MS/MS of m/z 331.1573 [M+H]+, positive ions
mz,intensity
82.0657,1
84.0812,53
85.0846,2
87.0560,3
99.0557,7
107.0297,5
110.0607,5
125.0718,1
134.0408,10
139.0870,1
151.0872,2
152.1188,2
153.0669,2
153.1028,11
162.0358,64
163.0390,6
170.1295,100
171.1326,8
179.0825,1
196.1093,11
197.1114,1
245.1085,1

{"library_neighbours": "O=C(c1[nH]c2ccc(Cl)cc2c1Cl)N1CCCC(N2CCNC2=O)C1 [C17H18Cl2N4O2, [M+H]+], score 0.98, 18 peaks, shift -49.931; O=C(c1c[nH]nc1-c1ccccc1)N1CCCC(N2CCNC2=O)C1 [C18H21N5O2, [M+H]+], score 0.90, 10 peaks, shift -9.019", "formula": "C17H19FN4O2", "diagnostic_ions": "84.0812 = tetrahydropyridinium (piperidine type)", "groups": "amide; urea; benzene ring; indole; piperidine; aryl fluoride", "smiles": "C1CCN(C(=O)c2cc3c(F)cccc3[nH]2)CC1N1CCNC1=O", "instrument": "Bruker timsTOF Pro 2", "collision_energy": "40 eV", "ccs": "176.9"}
